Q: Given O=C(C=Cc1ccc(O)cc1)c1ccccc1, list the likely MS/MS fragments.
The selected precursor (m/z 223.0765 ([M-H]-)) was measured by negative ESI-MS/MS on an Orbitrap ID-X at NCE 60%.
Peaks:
mass=41.0030, intensity=0.05 | mass=93.0342, intensity=0.56, assignment=C6H5O- | mass=117.0342, intensity=1.00, assignment=C8H5O- | mass=121.0292, intensity=0.06 | mass=145.0290, intensity=0.23, assignment=C9H5O2- | mass=193.0653, intensity=0.08 | mass=221.0602, intensity=0.07 | mass=223.0755, intensity=0.08, assignment=C15H11O2-
